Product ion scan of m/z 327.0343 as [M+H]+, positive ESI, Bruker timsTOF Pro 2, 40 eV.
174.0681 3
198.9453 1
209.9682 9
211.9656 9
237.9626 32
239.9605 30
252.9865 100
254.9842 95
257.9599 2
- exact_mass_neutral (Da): 326.0266
- Formula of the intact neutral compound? C13H15BrN2O3
- Write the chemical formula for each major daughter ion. 252.9865 C11H10BrO2+; 237.9626 C10H7BrO2+; 209.9682 C9H7BrO+; 174.0681 C11H10O2+
- Which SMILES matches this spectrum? COc1cc(Br)cc2c1OC1(C)CC2NC(=O)N1C
